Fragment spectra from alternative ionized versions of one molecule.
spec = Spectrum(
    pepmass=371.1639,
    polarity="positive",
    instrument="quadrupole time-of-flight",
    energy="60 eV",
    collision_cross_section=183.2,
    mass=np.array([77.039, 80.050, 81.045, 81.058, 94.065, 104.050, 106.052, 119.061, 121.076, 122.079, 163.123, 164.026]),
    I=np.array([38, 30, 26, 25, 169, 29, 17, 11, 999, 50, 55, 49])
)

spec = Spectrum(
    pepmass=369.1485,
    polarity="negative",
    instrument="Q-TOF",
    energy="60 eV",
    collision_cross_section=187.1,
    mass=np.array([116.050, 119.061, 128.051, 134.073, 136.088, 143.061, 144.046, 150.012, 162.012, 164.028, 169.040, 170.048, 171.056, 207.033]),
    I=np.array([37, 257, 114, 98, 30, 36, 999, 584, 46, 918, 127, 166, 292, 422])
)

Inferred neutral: 370.1566 from 371.1639 as [M+H]+; 370.1558 from 369.1485 as [M-H]-
Q: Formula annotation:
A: C20H23ClN4O
Q: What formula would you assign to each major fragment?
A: from the [M-H]- precursor, 207.033 C10H8ClN2O-, 171.056 C10H7N2O-, 164.028 C9H7ClN-, 150.012 C8H5ClN-, 119.061 C7H7N2-
Q: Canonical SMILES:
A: CC(C)n1cc2c(n1)C(NC(=O)Cc1c[nH]c3cccc(Cl)c13)CCC2
Q: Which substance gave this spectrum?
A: 2-(4-chloro-1H-indol-3-yl)-N-[2-(propan-2-yl)-4,5,6,7-tetrahydro-2H-indazol-7-yl]acetamide
